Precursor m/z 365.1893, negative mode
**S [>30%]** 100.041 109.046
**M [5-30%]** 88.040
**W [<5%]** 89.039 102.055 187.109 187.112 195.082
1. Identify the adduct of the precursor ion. [M-H]-
2. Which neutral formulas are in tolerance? C16H28F2N2O5 (-0.1 ppm), C17H32F2N2S2 (-2.5 ppm), C19H27FN2O4 (+3.0 ppm), C15H26N8OS (+4.2 ppm), C17H35ClN2S2 (+9.7 ppm); 51 CHNOPSFCl formulas within 10 ppm
3. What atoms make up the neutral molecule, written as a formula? C19H27FN2O4
4. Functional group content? carboxylic acid, amide, tertiary amine, benzene ring, morpholine, aryl fluoride
5. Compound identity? 2-[({4-[4-(3-fluorophenyl)-3-methylbutanoyl]morpholin-2-yl}methyl)(methyl)amino]acetic acid
6. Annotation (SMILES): CC(CC(=O)N1CCOC(CN(C)CC(=O)O)C1)Cc1cccc(F)c1
7. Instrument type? Bruker timsTOF Pro 2
8. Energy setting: 60 eV
9. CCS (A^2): 186.2
